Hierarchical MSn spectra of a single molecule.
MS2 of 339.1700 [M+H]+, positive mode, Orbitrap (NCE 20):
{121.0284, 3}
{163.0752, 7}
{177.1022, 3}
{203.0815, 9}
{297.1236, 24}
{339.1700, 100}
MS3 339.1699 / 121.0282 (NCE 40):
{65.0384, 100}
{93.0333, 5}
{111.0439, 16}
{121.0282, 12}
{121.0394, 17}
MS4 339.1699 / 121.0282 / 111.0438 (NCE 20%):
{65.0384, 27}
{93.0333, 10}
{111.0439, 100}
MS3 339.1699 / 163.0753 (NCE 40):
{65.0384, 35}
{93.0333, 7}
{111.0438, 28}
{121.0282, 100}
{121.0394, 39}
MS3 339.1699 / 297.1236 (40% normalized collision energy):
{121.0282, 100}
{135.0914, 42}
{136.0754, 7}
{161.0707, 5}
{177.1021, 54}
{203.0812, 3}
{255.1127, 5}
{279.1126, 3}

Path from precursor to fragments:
C20H23N2O3+, minus C13H18N2O gives C7H5O2+
C20H23N2O3+, minus C10H12N2O gives C10H11O2+
C20H23N2O3+, minus C3H6 gives C17H17N2O3+
Identify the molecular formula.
C20H22N2O3
Please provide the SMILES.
CC(=O)N1CCc2ccc(NC(=O)c3ccc(OC(C)C)cc3)cc21
